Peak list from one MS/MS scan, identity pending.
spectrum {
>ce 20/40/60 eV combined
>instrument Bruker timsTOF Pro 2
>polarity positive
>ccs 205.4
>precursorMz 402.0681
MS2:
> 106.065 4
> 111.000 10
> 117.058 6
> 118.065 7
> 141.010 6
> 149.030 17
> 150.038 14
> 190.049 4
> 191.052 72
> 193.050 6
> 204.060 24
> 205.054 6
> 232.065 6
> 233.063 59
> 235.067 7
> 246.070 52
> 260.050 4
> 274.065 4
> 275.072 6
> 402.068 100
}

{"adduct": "[M+H]+", "formula": "C19H16ClN3O3S", "smiles": "CC(=O)Nc1ccc(-c2csc(NC(=O)COc3ccc(Cl)cc3)n2)cc1"}
